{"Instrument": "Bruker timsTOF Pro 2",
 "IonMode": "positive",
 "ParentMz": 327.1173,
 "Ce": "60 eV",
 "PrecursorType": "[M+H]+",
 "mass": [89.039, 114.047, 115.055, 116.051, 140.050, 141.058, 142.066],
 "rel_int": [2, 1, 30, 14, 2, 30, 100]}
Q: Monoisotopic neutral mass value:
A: 326.1089
Q: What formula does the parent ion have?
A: C18H19N2O2S+
Q: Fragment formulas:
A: 142.066 C10H8N+; 141.058 C10H7N+
Q: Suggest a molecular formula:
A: C18H18N2O2S
Q: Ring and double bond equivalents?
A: 11
Q: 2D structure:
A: Cc1ccc(S(=O)(=O)NCc2cccc3cccnc23)c(C)c1
Q: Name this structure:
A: 2,4-dimethyl-N-[(quinolin-8-yl)methyl]benzene-1-sulfonamide
